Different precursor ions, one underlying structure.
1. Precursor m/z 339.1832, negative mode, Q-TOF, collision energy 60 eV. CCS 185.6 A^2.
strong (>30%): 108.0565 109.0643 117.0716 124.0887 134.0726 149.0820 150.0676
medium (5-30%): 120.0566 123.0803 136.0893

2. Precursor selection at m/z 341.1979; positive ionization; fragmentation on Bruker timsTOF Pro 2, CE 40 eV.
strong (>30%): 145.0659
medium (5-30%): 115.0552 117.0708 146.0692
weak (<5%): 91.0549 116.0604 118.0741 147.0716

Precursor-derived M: 340.1905 from 339.1832 as [M-H]-, 340.1906 from 341.1979 as [M+H]+.
Suggest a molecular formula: C19H24N4O2. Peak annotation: from the [M-H]- precursor, 150.0676 C7H8N3O-; 134.0726 C7H8N3-; 124.0887 C6H10N3-; 117.0716 C9H9-; 108.0565 C5H6N3-. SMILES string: CC(C)c1n[nH]c(C2CN(C(=O)c3ccc4c(c3)CCC4)CCO2)n1.
